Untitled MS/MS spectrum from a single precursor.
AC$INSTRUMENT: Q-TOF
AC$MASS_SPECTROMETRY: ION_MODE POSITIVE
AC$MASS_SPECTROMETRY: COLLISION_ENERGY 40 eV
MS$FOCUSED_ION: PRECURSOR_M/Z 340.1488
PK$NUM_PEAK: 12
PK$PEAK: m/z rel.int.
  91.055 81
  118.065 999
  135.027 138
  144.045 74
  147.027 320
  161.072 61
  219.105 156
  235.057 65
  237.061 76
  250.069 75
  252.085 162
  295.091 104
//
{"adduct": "[M+H]+", "fragments": "295.091 C17H15N2OS+; 252.085 C16H14NS+; 250.069 C16H12NS+; 237.061 C15H11NS+; 147.027 C9H7S+; 135.027 C8H7S+; 118.065 C8H8N+; 91.055 C7H7+", "diagnostic_ions": "91.055 = benzyl/tropylium", "formula": "C19H21N3OS", "rdbe": "11", "smiles": "c1cc(C(N)=O)cc(NCc2csc3ccccc23)c1CN(C)C", "name": "3-{[(1-benzothiophen-3-yl)methyl]amino}-4-[(dimethylamino)methyl]benzamide"}
